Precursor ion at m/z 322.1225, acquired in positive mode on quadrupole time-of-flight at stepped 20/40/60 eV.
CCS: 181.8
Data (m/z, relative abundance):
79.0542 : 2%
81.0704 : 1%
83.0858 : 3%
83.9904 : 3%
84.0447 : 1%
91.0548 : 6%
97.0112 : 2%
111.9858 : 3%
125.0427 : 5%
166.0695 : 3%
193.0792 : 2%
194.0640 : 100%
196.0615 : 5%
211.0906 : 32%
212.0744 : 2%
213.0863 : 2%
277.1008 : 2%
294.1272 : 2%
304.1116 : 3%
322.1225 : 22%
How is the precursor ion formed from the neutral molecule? [M+H]+. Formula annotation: C15H19N3O3S. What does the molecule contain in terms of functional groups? amide; imide; thiazole. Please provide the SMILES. O=C1CCC(NC(=O)c2csc(C3CCCCC3)n2)C(=O)N1.
